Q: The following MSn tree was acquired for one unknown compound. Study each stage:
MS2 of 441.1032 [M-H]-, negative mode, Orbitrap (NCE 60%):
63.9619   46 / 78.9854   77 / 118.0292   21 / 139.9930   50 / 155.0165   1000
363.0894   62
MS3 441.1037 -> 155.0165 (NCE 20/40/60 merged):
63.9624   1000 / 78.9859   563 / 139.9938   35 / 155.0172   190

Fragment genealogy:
C21H18FN4O4S- -(C14H11FN4O2)-> C7H7O2S-
{"formula": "C21H19FN4O4S", "smiles": "CC1(c2ccc(S(C)(=O)=O)cc2)NC(=O)N(Cc2ccn(-c3ccccc3F)n2)C1=O"}
